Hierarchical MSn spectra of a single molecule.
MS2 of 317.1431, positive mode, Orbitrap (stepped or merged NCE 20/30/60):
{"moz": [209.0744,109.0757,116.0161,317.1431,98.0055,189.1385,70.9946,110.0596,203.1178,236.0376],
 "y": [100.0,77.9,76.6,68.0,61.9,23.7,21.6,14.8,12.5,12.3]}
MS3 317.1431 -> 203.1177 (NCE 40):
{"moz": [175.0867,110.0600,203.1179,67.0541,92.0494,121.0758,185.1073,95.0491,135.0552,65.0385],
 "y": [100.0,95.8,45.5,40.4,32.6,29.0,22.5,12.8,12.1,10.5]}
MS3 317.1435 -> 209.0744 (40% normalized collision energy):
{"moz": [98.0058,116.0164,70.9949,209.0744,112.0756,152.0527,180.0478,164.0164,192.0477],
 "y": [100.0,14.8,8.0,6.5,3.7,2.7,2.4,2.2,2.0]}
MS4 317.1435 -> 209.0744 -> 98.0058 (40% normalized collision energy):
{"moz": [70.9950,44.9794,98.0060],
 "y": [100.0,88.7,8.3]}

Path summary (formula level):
C16H21N4OS+ -(C4H6N2S)-> C12H15N2O+
C16H21N4OS+ -(C6H8N2)-> C10H13N2OS+ -(C6H9NO)-> C4H4NS+
ADDUCT: [M+H]+
FORMULA: C16H20N4OS
SMILES: Cc1cccc(NC(=O)C2CCCN(Cc3cscn3)C2)n1
